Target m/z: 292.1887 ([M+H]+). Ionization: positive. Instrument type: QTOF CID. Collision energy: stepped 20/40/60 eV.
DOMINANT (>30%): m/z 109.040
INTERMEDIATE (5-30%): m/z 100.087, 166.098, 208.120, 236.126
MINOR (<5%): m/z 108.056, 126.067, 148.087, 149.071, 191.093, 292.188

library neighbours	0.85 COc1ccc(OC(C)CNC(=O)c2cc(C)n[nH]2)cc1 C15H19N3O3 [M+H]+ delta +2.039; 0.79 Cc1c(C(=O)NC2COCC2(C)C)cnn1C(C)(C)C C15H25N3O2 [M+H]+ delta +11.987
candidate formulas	C13H21N7O (+2.3 ppm), C8H21F4N7 (+6.8 ppm), C10H25N7OS (-9.3 ppm); 13 CHNOPSFCl formulas within 10 ppm
formula	C13H21N7O
neutral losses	C4H8 (butene) to 236.126
groups	amide; pyrazole
smiles	Cc1cc(C(=O)NCC(C)c2nnn[nH]2)nn1C(C)(C)C
